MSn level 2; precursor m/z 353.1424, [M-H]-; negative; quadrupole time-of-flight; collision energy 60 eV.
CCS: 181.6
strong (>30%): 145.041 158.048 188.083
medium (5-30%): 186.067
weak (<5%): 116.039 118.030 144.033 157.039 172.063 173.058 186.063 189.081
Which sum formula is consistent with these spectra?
C19H19FN4O2
Translate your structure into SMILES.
CN(Cc1nc2ccccc2c(=O)[nH]1)C(=O)NCCc1ccccc1F
